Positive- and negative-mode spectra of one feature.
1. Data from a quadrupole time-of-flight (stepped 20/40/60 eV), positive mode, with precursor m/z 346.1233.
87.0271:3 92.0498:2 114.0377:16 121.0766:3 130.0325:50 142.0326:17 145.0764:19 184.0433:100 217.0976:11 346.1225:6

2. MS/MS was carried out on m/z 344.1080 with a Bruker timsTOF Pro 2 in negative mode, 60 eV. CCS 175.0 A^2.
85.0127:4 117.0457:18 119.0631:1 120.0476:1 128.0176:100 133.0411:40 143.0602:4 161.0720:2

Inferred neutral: 345.1160 from 346.1233 as [M+H]+; 345.1153 from 344.1080 as [M-H]-
Formula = C17H19N3O3S
Fragments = from the [M+H]+ precursor, 184.0433 C8H10NO2S+; 145.0764 C9H9N2+; 142.0326 C6H8NOS+; 130.0325 C5H8NOS+; 114.0377 C5H8NS+
Smiles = Cc1sc(=O)n(CCC(=O)N2CCC(=O)Nc3ccccc32)c1C
Name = 5-[3-(4,5-dimethyl-2-oxo-2,3-dihydro-1,3-thiazol-3-yl)propanoyl]-2,3,4,5-tetrahydro-1H-1,5-benzodiazepin-2-one
